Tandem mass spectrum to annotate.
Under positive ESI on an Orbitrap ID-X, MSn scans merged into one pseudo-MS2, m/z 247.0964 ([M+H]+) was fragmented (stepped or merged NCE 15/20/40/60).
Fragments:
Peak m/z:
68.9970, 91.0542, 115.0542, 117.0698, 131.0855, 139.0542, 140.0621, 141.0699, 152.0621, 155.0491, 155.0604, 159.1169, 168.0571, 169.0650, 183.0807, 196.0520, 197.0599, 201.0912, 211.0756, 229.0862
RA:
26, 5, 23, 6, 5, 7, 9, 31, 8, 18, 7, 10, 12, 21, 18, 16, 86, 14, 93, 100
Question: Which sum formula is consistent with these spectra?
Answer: C14H14O4
Question: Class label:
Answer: Phenylpropanoids and polyketides > Kavalactones
Question: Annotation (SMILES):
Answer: COC1=CC(=O)OC(C=Cc2ccccc2)C1O
